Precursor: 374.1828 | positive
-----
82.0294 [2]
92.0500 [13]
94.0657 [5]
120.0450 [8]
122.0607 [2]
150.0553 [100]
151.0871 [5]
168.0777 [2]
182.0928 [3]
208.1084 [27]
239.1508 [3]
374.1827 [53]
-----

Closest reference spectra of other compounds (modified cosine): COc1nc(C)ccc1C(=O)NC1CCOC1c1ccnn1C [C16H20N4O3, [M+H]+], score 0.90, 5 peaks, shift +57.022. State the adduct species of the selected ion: [M+H]+. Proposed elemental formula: C18H23N5O4. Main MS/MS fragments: 208.1084 C10H14N3O2+, 150.0553 C8H8NO2+, 120.0450 C7H6NO+, 94.0657 C6H8N+, 92.0500 C6H6N+. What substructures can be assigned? amide; methoxy; pyridine; pyrrolidine; pyrimidine. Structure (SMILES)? COc1nc(C)ccc1C(=O)NC1CCN(c2cc(=O)n(C)c(=O)n2C)C1. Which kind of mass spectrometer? Bruker timsTOF Pro 2. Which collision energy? 20/40/60 eV combined. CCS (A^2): 193.3.
